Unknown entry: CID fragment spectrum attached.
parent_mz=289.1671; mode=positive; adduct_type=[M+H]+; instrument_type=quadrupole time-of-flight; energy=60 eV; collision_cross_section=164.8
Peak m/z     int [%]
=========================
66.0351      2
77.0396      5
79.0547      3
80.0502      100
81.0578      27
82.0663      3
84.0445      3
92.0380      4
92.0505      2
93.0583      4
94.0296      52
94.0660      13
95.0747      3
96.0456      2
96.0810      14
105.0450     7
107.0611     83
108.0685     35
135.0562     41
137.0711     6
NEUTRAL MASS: 288.1586
PRECURSOR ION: C15H21N4O2+
FRAGMENTS: 135.0562 C7H7N2O+, 108.0685 C6H8N2+, 107.0611 C6H7N2+, 96.0810 C6H10N+, 94.0660 C6H8N+, 94.0296 C5H4NO+, 81.0578 C5H7N+, 80.0502 C5H6N+
FORMULA: C15H20N4O2
RDBE: 8
GROUPS: amide, pyrimidine
SMILES: Cc1ncc(C(=O)NC(C)Cc2c(C)noc2C)c(C)n1
